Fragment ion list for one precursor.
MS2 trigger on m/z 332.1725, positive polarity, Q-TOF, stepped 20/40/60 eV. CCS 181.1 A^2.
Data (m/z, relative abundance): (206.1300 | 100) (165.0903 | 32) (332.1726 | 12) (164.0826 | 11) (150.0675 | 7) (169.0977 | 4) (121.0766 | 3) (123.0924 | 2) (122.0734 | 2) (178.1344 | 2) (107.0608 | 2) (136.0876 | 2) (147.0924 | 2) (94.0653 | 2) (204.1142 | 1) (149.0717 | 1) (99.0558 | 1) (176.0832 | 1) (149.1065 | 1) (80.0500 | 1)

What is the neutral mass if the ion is [M+H]+? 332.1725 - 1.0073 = 331.1652 Da.
Mass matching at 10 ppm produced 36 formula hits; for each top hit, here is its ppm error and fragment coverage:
C13H22FN5O4 -1.1 ppm, 99%
C16H21N5O3 +2.4 ppm, 99%
C14H26N3O4P -2.6 ppm, 98%
C10H22N9O2P +5.5 ppm, 99%
Fragments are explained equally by C16H21N5O3 and C13H22FN5O4; identified formula C16H21N5O3 (+2.4 ppm, RDBE 9).
Working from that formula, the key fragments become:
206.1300 C11H16N3O+, loss of C5H6N2O2
169.0977 C8H13N2O2+, loss of C8H9N3O
164.0826 C8H10N3O+, loss of C8H12N2O2
150.0675 C7H8N3O+, loss of C9H14N2O2
121.0766 C7H9N2+, loss of C9H13N3O3
Assign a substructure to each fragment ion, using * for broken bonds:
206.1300 *C(CC)N1CCc2nn(C)c(=O)cc2C1
169.0977 *C(CC)C(=O)Nc1cc(C)on1
164.0826 *N1CCc2nn(C)c(=O)cc2C1
150.0675 *N1CCc2nn(*)c(=O)cc2C1
Candidate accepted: CCC(C(=O)Nc1cc(C)on1)N1CCc2nn(C)c(=O)cc2C1, C16H21N5O3.
